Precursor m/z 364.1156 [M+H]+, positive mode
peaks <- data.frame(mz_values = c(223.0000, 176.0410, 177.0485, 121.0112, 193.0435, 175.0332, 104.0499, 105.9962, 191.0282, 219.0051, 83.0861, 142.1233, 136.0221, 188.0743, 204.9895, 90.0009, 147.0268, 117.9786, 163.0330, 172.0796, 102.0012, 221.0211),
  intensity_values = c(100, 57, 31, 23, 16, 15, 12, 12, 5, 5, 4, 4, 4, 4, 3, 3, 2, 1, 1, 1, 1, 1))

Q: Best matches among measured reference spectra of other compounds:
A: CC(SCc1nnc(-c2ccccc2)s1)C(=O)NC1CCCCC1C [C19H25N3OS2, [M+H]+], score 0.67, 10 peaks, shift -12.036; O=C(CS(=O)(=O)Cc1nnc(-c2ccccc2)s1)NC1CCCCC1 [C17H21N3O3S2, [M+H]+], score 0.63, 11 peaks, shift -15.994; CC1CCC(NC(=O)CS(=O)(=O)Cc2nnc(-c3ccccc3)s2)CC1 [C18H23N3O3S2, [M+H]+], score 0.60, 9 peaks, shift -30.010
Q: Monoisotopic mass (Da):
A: 363.1075
Q: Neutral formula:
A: C17H21N3O2S2
Q: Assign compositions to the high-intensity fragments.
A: 223.0000 C9H7N2OS2+; 219.0051 C10H7N2S2+; 177.0485 C9H9N2S+; 176.0410 C9H8N2S+; 175.0332 C9H7N2S+; 142.1233 C8H16NO+; 105.9962 C2H4NO2S+; 83.0861 C6H11+
Q: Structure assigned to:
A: N-cyclohexyl-2-[(5-phenyl-1,3,4-thiadiazol-2-yl)methanesulfinyl]acetamide
Q: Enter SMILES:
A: O=C(CS(=O)Cc1nnc(-c2ccccc2)s1)NC1CCCCC1
Q: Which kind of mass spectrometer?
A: Bruker timsTOF Pro 2
Q: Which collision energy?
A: 40 eV
Q: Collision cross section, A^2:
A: 187.8
